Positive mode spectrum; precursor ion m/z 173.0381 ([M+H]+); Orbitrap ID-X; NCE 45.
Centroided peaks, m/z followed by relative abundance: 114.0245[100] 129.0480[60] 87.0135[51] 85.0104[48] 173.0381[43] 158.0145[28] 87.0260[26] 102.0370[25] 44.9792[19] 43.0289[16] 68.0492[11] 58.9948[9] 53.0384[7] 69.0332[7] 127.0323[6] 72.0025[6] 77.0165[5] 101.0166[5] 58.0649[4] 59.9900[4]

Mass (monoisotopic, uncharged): 172.0306
Best-matching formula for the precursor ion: C6H9N2O2S+
Assign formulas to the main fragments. 158.0145 C5H6N2O2S+; 129.0480 C5H9N2S+; 127.0323 C5H7N2S+; 114.0245 C4H6N2S+; 101.0166 C3H5N2S+
Looking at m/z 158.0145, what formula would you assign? C5H6N2O2S+
Assigned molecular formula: C6H8N2O2S
Functional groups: carboxylic acid, thiazole
Annotated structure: CCc1nc(N)sc1C(=O)O
